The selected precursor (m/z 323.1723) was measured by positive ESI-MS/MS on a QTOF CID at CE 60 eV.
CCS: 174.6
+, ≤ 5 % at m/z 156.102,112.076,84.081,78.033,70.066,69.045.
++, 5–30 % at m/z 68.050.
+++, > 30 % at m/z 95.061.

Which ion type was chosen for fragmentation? [M+H]+. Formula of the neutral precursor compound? C15H22N4O4. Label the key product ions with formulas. 95.061 C5H7N2+; 69.045 C3H5N2+; 68.050 C4H6N+. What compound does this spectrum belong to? 1-{2-[N-methyl-2-(1H-pyrazol-1-yl)propanamido]acetyl}piperidine-4-carboxylic acid. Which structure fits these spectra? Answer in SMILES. CC(C(=O)N(C)CC(=O)N1CCC(C(=O)O)CC1)n1cccn1.
